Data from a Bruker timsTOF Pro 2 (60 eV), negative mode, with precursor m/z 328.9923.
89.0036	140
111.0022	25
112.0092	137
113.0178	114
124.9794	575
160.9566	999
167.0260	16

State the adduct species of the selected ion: [M-H]-. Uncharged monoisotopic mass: 329.9997. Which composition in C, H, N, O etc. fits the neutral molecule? C13H12Cl2N2O2S. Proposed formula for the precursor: C13H11Cl2N2O2S-. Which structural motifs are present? amide; benzene ring; thiazole; aryl chloride. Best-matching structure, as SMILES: Cc1ncsc1NC(=O)C(C)Oc1ccc(Cl)cc1Cl.
